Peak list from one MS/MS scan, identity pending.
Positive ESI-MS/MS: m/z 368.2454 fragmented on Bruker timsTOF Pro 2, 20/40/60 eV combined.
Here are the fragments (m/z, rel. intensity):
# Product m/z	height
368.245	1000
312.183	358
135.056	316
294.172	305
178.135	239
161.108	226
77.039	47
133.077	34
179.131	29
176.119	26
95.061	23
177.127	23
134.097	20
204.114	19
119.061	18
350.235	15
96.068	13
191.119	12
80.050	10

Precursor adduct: [M+H]+. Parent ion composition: C21H30N5O+. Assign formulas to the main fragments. 312.183 C17H22N5O+; 294.172 C17H20N5+; 178.135 C10H16N3+; 161.108 C10H13N2+; 135.056 C7H7N2O+. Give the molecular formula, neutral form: C21H29N5O. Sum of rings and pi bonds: 10. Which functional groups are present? amide; aniline nitrogen; pyridine; piperidine; pyrazole. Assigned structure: CC(C)(C)n1nc(C(=O)Nc2ccc(N3CCCCC3)cn2)cc1C1CC1.
